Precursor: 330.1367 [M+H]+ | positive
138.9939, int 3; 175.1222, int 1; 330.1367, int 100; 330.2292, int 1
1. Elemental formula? C18H20ClN3O
2. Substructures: amide; benzene ring; pyridine; piperidine; aryl chloride
3. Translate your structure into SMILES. O=C(NCC1CCN(c2ccncc2)CC1)c1ccccc1Cl
4. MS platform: Orbitrap ID-X
5. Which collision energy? NCE 30%
